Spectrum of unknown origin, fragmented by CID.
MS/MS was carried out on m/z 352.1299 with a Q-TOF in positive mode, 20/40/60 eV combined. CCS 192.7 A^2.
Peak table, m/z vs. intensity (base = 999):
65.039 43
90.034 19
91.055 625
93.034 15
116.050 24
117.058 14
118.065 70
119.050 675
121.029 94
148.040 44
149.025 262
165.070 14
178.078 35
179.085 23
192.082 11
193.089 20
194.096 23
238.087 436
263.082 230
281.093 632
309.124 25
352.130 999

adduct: [M+H]+
formula: C19H17N3O4
name: 1-carbamoylethyl 4-[5-(2-methylphenyl)-1,3,4-oxadiazol-2-yl]benzoate
smiles: Cc1ccccc1-c1nnc(-c2ccc(C(=O)OC(C)C(N)=O)cc2)o1
